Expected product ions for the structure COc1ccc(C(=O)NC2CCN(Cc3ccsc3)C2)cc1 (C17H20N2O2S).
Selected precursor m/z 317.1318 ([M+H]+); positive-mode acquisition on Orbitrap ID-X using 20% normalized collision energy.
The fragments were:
High, 30-100% | 317.132 [C17H21N2O2S+]
Mid, 5-30% | 97.011 [C5H5S+],135.044 [C8H7O2+],166.069 [C9H12NS+]
Low, 0-5% | 113.071 [C5H9N2O+],152.071 [C8H10NO2+],219.113 [C12H15N2O2+]
